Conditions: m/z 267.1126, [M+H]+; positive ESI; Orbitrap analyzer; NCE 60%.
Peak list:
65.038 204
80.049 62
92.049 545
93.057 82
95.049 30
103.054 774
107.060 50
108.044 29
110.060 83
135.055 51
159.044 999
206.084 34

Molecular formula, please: C16H14N2O2
Structural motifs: amide, benzene ring, pyridine, furan
Q: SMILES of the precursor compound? Cc1cccc2cc(C(=O)NCc3cccnc3)oc12
